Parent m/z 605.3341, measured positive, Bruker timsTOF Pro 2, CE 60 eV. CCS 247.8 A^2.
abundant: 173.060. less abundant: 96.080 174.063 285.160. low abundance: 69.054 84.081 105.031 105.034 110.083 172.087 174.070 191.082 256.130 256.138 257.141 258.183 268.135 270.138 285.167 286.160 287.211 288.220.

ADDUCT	[2M+H]+
NEUTRAL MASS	302.1630
FRAGMENTS	285.160 C17H21N2O2+, 173.060 C11H9O2+, 96.080 C6H10N+
FORMULA	C17H22N2O3
RDBE	8
GROUPS	amide, alcohol, primary amine, benzene ring, piperidine, furan
SMILES	Cc1cc2occ(C(=O)N3CCC(O)(CN)CC3)c2cc1C
